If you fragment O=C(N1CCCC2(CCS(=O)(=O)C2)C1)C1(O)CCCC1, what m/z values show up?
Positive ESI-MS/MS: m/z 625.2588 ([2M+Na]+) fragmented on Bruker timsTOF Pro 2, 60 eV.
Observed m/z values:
mz,intensity,formula
324.1250,100,C14H23NNaO4S+
212.0716,20,C8H15NNaO2S+
284.1323,4,C14H22NO3S+
240.0649,3,
CCS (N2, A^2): 232.6
